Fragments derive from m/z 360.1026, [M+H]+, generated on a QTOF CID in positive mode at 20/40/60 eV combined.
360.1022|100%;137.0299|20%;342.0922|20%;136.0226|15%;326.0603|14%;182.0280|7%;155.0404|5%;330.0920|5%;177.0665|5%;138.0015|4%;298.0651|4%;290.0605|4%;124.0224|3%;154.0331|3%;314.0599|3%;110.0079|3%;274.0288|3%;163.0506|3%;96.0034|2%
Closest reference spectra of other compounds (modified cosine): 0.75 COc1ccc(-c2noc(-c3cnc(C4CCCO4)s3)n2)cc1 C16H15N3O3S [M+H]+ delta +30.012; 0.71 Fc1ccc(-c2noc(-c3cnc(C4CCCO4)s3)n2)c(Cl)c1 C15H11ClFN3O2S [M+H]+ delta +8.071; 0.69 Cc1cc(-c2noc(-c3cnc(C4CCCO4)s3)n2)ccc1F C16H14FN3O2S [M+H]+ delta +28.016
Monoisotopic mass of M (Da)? 359.0940
Molecular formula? C17H17N3O4S
Ion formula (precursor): C17H18N3O4S+
MS2 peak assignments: 342.0922 C17H16N3O3S+, 326.0603 C16H12N3O3S+, 155.0404 C7H9NOS+, 137.0299 C7H7NS+, 136.0226 C7H6NS+
Any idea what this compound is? 3-(3,4-dimethoxyphenyl)-5-[2-(oxolan-2-yl)-1,3-thiazol-5-yl]-1,2,4-oxadiazole
What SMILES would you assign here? COc1ccc(-c2noc(-c3cnc(C4CCCO4)s3)n2)cc1OC
